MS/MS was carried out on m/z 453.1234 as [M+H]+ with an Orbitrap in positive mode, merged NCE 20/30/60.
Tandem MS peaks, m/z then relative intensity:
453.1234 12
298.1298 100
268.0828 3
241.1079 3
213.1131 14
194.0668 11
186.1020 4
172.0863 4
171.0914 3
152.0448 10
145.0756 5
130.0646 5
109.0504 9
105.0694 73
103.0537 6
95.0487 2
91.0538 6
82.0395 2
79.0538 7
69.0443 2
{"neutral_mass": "452.1164", "precursor_ion": "C22H19ClFN6O2+", "diagnostic_ions": "91.0538 = benzyl/tropylium", "formula": "C22H18ClFN6O2", "rdbe": "16", "groups": "benzene ring, imidazole, pyrimidine, aryl fluoride, aryl chloride", "smiles": "Cn1c(=O)c2c(n(C)c1=O)n1c(-c3c(F)cccc3Cl)nnc1n2CCc1ccccc1"}
